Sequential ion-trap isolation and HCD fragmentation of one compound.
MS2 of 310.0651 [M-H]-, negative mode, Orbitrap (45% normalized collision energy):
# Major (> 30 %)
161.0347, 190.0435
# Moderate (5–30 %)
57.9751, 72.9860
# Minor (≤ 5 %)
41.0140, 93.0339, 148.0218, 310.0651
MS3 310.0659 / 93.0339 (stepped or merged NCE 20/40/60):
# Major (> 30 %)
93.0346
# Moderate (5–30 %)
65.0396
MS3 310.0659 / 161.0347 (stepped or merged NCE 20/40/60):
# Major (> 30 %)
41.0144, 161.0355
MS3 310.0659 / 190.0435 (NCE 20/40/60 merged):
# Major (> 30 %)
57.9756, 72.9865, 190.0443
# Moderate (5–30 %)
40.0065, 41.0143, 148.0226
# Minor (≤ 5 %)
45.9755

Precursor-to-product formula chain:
C16H12N3O2S-, minus C10H7N3OS gives C6H5O-
C16H12N3O2S-, minus C7H4O2 gives C9H8N3S-
Q: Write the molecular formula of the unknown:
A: C16H13N3O2S
Q: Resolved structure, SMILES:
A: O=C(Nc1nnc(Cc2ccccc2)s1)c1ccccc1O
